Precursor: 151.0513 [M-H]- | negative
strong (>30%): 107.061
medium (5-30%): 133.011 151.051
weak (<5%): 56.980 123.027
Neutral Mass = 152.0586
Candidate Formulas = C7H8N2O2 (0.0 ppm)
Formula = C7H8N2O2
Smiles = Cc1cc(C(=O)O)c(C)nn1
Instrument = Orbitrap ID-X, MSn scans merged into one pseudo-MS2
Collision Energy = stepped or merged NCE 15/20/40/60
